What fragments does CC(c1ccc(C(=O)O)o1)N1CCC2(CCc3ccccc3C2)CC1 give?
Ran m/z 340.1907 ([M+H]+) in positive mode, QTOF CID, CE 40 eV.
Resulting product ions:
| m/e | Int. | Annotation |
| :--- | :--- | :--- |
| 93.034 | 28 | C6H5O+ |
| 95.050 | 7 | C6H7O+ |
| 129.071 | 2 | C10H9+ |
| 139.040 | 100 | C7H7O3+ |
| 202.160 | 50 | C14H20N+ |
CCS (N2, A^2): 186.1
